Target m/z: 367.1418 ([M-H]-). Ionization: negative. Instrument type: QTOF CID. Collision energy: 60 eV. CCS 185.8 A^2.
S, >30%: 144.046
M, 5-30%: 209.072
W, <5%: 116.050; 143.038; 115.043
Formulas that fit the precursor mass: C12H17F5N8 (-1.5 ppm), C19H20N4O4 (+1.7 ppm), C12H22F6N4S (+5.8 ppm), C18H23F2N2O2P (+6.9 ppm), C17H30Cl2O4 (-8.3 ppm); 84 CHNOPSFCl formulas within 10 ppm. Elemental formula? C19H20N4O4. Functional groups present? amide; benzene ring; pyridine; morpholine. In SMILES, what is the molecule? [nH]1c(C(=O)N2CCOC(c3nnc(C(C)C)o3)C2)cc2ccccc2c1=O. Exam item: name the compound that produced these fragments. 3-{2-[5-(propan-2-yl)-1,3,4-oxadiazol-2-yl]morpholine-4-carbonyl}-1,2-dihydroisoquinolin-1-one.
